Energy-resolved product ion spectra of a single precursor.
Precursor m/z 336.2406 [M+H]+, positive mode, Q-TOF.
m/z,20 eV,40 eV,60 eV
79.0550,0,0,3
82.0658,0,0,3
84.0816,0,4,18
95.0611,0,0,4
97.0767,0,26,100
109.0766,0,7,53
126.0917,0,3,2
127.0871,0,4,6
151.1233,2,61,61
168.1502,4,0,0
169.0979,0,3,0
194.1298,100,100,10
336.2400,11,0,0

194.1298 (C10H16N3O+) is most intense at low collision energy but is overtaken by 97.0767 (C5H9N2+) at high collision energy.
Major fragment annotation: 194.1298 C10H16N3O+; 151.1233 C9H15N2+; 109.0766 C6H9N2+; 97.0767 C5H9N2+; 84.0816 C5H10N+
Formula: C17H29N5O2
What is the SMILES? CC(=O)N1CCC(NC(=O)NCC(C)Cn2nc(C)cc2C)CC1
Can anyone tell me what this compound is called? 1-(1-acetylpiperidin-4-yl)-3-[3-(3,5-dimethyl-1H-pyrazol-1-yl)-2-methylpropyl]urea
